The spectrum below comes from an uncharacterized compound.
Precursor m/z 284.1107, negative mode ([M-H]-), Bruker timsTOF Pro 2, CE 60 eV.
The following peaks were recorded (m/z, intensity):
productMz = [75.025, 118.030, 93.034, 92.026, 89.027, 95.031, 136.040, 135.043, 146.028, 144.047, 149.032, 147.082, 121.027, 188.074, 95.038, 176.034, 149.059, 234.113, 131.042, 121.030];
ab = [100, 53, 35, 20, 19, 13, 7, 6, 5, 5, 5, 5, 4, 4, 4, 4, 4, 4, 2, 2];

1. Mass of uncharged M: 285.1176
2. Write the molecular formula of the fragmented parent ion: C14H16F2NO3-
3. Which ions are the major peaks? 118.030 C7H4NO-; 93.034 C6H5O-; 92.026 C6H4O-; 89.027 C6H3N-; 75.025 C6H3-
4. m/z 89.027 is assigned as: C6H3N-
5. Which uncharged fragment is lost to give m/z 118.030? C7H12F2O2
6. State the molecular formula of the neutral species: C14H17F2NO3
7. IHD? 6
8. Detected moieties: amide; benzene ring
9. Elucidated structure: CC1OCCC1(C)NC(=O)c1cccc(OC(F)F)c1
